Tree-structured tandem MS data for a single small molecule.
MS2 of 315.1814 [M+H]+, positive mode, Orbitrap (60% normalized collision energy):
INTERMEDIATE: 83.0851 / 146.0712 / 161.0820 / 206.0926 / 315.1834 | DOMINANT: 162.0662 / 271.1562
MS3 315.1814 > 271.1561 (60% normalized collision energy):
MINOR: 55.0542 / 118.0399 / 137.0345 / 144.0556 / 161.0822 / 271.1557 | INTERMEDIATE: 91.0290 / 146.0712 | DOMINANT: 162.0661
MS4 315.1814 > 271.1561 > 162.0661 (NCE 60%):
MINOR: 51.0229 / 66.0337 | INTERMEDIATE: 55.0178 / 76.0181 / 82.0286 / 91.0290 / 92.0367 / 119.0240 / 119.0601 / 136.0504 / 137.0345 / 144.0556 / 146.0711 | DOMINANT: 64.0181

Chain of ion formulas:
C17H23N4O2+ -(C2H4O)-> C15H19N4O+
What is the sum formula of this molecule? C17H22N4O2
Structure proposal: c1cc(-c2noc(C3CCCCC3)n2)cc(N2CCOCC2)n1
Name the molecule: 4-[4-(5-CYCLOHEXYL-1,2,4-OXADIAZOL-3-YL)PYRIDIN-2-YL]MORPHOLINE
